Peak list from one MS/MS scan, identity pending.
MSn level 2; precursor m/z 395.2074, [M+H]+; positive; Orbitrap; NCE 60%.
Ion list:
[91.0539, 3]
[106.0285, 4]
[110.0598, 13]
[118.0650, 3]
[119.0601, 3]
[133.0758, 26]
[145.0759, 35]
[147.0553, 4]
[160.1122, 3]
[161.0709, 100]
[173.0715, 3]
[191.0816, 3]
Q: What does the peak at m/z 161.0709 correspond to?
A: C9H9N2O+
Q: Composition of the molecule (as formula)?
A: C22H26N4O3
Q: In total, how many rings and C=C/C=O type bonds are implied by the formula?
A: 12
Q: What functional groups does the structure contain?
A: amide, lactam, aniline nitrogen, benzene ring, pyridine, morpholine
Q: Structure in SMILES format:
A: c1cnc(N2CCOCC2)c(C(=O)NC2CCCN(c3ccc(C)cc3)C2=O)c1
